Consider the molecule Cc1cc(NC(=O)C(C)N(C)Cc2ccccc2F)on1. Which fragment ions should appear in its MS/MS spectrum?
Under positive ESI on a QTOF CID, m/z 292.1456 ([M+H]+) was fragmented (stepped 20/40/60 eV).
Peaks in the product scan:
big peaks, > 30 %: m/z 166.103, 109.045
mid-size peaks, 5–30 %: m/z 207.094, 83.029
small peaks, ≤ 5 %: m/z 292.146
